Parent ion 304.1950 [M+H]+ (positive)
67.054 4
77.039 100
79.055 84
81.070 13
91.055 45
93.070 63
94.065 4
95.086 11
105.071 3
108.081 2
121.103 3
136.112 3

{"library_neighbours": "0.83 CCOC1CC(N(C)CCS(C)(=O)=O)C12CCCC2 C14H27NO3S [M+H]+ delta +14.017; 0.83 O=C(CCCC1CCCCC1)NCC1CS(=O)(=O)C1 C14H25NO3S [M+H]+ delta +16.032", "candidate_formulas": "C10H24F3N5O2 (-1.6 ppm), C13H23F2N5O (+2.2 ppm), C15H29NO3S (+3.0 ppm), C13H26FN5S (-5.2 ppm); 7 CHNOPSFCl formulas within 10 ppm", "formula": "C15H29NO3S", "precursor_ion": "C15H30NO3S+", "rdbe": "2", "name": "3-ethoxy-N-(2-methanesulfonylethyl)-N-methylspiro[3.5]nonan-1-amine", "smiles": "CCOC1CC(N(C)CCS(C)(=O)=O)C12CCCCC2", "instrument": "Bruker timsTOF Pro 2", "collision_energy": "60 eV", "ccs": "170.3"}
